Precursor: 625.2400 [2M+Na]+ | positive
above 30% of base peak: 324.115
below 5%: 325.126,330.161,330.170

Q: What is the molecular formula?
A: C16H19N3OS
Q: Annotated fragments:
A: 324.115 C16H19N3NaOS+
Q: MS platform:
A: Bruker timsTOF Pro 2
Q: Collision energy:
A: 60 eV
Q: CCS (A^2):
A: 254.0
